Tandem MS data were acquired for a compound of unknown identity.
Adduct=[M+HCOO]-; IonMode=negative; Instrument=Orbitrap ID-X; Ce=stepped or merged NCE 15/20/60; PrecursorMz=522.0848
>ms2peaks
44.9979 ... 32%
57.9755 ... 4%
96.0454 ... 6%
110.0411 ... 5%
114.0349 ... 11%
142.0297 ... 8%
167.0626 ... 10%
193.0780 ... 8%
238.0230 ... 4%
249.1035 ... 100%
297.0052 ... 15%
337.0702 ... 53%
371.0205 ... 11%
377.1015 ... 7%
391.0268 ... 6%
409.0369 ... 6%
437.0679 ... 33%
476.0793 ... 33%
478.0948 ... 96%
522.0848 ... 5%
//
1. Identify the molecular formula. C21H15F4N5O2S
2. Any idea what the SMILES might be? CNC(=O)c1ccc(N2C(=S)N(c3cnc(C#N)c(C(F)(F)F)c3)C(=O)C23CCC3)cc1F
3. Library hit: apalutamide
